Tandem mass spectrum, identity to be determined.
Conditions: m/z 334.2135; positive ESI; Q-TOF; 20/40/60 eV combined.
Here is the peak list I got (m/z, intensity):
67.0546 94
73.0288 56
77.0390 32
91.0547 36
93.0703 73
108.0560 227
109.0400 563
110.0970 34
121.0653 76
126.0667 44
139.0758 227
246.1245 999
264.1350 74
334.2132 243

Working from [M+H]+: M = 334.2135 - 1.0073 = 333.2062 Da.
10 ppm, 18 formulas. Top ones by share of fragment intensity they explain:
C11H27N9OS +0.9 ppm, 100%
C16H32NO4P -2.0 ppm, 94%
C18H27N3O3 +2.9 ppm, 100%
C12H28N7O2P +6.0 ppm, 100%
C11H24FN9O2 +7.6 ppm, 100%
Equal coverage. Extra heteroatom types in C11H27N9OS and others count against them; C18H27N3O3 stands (+2.9 ppm, RDBE 7).
Which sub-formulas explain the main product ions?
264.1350 C13H18N3O3+, loss of C5H10
246.1245 C13H16N3O2+, loss of C5H12O
139.0758 C8H11O2+, loss of C10H17N3O
121.0653 C8H9O+, loss of C10H19N3O2
109.0400 C5H5N2O+, loss of C13H23NO2
108.0560 C5H6N3+, loss of C13H22O3
67.0546 C5H7+, loss of C13H21N3O3
The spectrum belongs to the C18H27N3O3 compound CCC(CC)n1nc(C)cc1C(=O)NC1CC2CCC1(C(=O)O)C2.
